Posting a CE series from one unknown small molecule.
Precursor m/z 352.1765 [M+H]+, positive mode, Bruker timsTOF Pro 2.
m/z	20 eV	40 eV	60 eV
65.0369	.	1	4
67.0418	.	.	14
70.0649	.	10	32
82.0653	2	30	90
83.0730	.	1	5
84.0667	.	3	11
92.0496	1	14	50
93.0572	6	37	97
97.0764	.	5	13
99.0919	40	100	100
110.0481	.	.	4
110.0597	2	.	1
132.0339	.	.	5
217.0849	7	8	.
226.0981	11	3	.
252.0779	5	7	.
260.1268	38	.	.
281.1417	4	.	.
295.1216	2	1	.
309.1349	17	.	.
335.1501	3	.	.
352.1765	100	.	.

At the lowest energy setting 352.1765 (C19H22N5O2+) is the base peak; at the highest, 99.0919 (C5H11N2+) is.
Q: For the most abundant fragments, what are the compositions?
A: 309.1349 C17H17N4O2+; 260.1268 C13H16N4O2+; 226.0981 C13H12N3O+; 99.0919 C5H11N2+; 97.0764 C5H9N2+; 93.0572 C6H7N+; 92.0496 C6H6N+; 82.0653 C5H8N+
Q: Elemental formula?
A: C19H21N5O2
Q: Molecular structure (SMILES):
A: c1ncccc1COc1ccc(-c2noc(C3(N)CCN(C)C3)n2)cc1
